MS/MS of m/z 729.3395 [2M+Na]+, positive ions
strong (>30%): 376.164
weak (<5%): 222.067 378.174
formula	C20H23N3O3
smiles	O=C(NC1CCCCCCC1C(=O)O)c1ccc(-c2ccccn2)nc1
instrument	Bruker timsTOF Pro 2
collision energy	40 eV
ccs	271.1
